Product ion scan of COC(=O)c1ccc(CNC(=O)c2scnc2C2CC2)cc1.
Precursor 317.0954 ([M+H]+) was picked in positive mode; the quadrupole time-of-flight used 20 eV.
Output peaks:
121.065   7
126.038   3
149.060   100
152.017   11
268.043   3
285.070   24
317.096   100
Collision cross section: 182.3
